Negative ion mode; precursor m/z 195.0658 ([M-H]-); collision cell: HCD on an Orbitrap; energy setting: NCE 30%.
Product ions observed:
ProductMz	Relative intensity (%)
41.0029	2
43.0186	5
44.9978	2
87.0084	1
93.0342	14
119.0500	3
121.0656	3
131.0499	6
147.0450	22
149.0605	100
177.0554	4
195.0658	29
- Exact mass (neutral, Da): 196.0736
- Give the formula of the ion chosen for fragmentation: C10H11O4-
- Major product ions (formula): 149.0605 C9H9O2-, 131.0499 C9H7O-, 93.0342 C6H5O-
- Peak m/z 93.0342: C6H5O-
- What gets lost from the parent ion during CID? CH2O2 (formic acid (or H2O + CO)) to 149.0605
- Which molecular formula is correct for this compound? C10H12O4
- Note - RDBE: 5
- What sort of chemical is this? Benzenoids > Phenols > 1-hydroxy-2-unsubstituted benzenoids
- Structural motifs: carboxylic acid, phenol, alcohol, benzene ring
- Write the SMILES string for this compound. O=C(O)C(O)CCc1ccc(O)cc1
- So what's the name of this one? 2-hydroxy-4-(4-hydroxyphenyl)butanoic acid
